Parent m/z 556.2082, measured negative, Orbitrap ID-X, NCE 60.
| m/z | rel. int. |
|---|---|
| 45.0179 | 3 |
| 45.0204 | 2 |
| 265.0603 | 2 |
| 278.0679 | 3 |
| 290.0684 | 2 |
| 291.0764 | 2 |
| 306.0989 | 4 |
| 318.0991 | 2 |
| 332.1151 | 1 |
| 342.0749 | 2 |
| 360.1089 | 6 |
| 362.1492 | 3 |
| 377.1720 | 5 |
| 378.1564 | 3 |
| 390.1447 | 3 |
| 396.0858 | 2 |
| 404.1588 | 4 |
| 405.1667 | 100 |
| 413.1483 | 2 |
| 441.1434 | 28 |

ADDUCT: [M-H]-
FORMULA: C26H32ClN7O5
FRAGMENTS: 441.1434 C21H22ClN6O3-, 378.1564 C20H20N5O3-, 306.0989 C16H12N5O2-
GROUPS: amide, methoxy, aniline nitrogen, benzene ring, pyridine, piperidine, pyrimidine
SMILES: CNC(=O)COc1cc2cc(Nc3nc(N4CCC(C(=O)N(C)C)CC4)ncc3Cl)cc(OC)c2n(C)c1=O
